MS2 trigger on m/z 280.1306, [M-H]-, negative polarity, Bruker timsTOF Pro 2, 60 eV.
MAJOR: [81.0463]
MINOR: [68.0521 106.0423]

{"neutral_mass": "281.1376", "formula": "C13H19N3O4", "smiles": "CCn1nc(C)cc1C(=O)N1CCOCC1CC(=O)O"}
